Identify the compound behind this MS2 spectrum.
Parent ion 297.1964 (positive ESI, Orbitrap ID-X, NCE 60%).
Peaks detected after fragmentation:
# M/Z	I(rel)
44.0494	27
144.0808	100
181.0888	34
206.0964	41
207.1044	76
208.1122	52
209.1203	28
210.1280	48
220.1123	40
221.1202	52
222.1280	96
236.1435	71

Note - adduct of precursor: [M+H]+. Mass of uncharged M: 296.1889. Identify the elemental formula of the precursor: C19H25N2O+. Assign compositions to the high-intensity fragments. 222.1280 C16H16N+, 207.1044 C15H13N+, 144.0808 C10H10N+. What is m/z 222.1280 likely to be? C16H16N+. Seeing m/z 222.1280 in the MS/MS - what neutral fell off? C3H9NO. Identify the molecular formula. C19H24N2O. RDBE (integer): 9. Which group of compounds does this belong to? Alkaloids and derivatives / Eburnan-type alkaloids. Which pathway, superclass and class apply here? Alkaloids > Tryptophan alkaloids > Aspidosperma type. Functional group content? alcohol; tertiary amine; benzene ring; indole; piperidine. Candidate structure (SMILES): CCC12CCCN3CCc4c(n(c5ccccc45)C(O)C1)C32. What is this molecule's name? 14-Isoeburnamine. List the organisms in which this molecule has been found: Kopsia arborea, Kopsia officinalis, Leuconotis griffithii, Kopsia pauciflora and 18 more.
